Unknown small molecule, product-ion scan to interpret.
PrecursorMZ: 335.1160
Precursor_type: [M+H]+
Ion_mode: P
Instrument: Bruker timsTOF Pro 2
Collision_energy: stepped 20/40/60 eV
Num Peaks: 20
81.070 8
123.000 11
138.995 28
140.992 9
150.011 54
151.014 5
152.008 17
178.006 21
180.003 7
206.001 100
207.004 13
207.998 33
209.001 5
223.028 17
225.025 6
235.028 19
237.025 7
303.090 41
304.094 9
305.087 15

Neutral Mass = 334.1084
Precursor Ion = C17H20ClN2O3+
Fragments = 303.090 C16H16ClN2O2+, 206.001 C10H5ClNO2+, 150.011 C8H5ClN+
Neutral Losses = CH4O (methanol) to 303.090
Formula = C17H19ClN2O3
Rdbe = 9
Groups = amide, methoxy, benzene ring, aryl chloride
Smiles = COC1CCCC1CNC(=O)c1ncoc1-c1ccccc1Cl
Name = 5-(2-chlorophenyl)-N-[(2-methoxycyclopentyl)methyl]-1,3-oxazole-4-carboxamide
